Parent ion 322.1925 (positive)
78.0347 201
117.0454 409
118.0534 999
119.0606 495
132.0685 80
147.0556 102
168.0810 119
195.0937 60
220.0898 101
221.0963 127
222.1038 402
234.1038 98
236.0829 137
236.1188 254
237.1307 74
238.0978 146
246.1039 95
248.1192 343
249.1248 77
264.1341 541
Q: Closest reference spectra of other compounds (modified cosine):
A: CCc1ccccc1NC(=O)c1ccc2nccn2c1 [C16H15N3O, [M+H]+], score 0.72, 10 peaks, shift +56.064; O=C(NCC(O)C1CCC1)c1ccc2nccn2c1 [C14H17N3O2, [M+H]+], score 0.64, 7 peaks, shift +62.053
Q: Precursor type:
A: [M+H]+
Q: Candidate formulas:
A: C20H23N3O (+3.5 ppm), C12H24F5N3O (+4.0 ppm), C15H29FNO3P (-5.2 ppm); 15 CHNOPSFCl formulas within 10 ppm
Q: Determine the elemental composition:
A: C20H23N3O
Q: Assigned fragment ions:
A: 248.1192 C16H14N3+, 238.0978 C14H12N3O+, 236.1188 C15H14N3+, 236.0829 C14H10N3O+, 168.0810 C12H10N+, 147.0556 C8H7N2O+, 118.0534 C7H6N2+, 117.0454 C7H5N2+
Q: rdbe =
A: 11
Q: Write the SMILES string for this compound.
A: CC(C)c1cccc(C(C)C)c1NC(=O)c1ccc2nccn2c1
Q: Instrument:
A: Bruker timsTOF Pro 2
Q: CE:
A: 60 eV
Q: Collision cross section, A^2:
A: 180.4
